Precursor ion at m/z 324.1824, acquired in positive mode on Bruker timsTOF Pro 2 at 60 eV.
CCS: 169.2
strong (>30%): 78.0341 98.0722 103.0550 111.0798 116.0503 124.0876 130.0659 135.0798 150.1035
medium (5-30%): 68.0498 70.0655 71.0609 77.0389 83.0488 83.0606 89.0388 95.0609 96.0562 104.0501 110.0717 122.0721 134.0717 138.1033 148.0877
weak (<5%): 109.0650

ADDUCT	[M+H]+
NEUTRAL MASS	323.1746
PRECURSOR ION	C18H22N5O+
FRAGMENTS	150.1035 C8H12N3+; 130.0659 C9H8N+; 103.0550 C8H7+
DIAGNOSTIC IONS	77.0389 = phenyl
FORMULA	C18H21N5O
RDBE	11
GROUPS	amide; nitrile; benzene ring
SMILES	CCc1nnc2n1CC(NC(=O)CCc1ccc(C#N)cc1)CC2
